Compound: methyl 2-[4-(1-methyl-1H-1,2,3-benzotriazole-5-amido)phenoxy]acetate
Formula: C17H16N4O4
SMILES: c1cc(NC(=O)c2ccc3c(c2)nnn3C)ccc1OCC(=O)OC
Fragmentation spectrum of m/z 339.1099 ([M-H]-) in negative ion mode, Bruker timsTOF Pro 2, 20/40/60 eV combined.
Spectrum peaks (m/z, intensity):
78.035; 10 / 106.030; 15 / 134.025; 91 / 238.075; 27 / 266.081; 100 / 339.109; 2
Collision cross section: 191.7
